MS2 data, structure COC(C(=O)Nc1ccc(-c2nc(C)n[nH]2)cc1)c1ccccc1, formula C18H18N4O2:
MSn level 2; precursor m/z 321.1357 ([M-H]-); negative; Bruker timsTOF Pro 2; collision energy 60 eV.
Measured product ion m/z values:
<mz>102.0344 113.0251 117.0417 117.0467 128.0382 130.0527 143.0618 156.0337 172.0780 199.0619 200.0586 200.0710</mz>
<i>4 3 3 18 61 3 2 46 16 100 4 3</i>
